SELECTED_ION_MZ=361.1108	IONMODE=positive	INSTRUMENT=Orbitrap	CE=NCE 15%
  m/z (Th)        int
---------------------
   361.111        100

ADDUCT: [M+H]+
NEUTRAL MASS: 360.1041
FORMULA: C19H18ClFN2O2
